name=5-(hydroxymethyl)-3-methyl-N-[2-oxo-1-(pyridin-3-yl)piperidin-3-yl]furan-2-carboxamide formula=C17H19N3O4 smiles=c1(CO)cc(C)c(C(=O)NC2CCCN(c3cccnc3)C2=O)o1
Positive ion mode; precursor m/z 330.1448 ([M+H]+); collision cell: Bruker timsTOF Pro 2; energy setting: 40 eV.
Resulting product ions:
83.0499	8	C5H7O+
94.0534	3	C5H6N2+
95.0498	12	C6H7O+
105.0457	5	C6H5N2+
107.0611	13	C6H7N2+
111.0448	4	C6H7O2+
121.0403	4	C6H5N2O+
123.0447	20	C7H7O2+
139.0396	63	C7H7O3+
145.0767	5	C9H9N2+
147.0922	100	C9H11N2+
162.0999	4
175.0875	5	C10H11N2O+
188.0827	7	C10H10N3O+
190.0942	7
191.1057	4
202.0979	5	C11H12N3O+
218.0928	6	C11H12N3O2+
266.0928	4	C15H12N3O2+
294.1243	13	C17H16N3O2+
CCS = 185.9
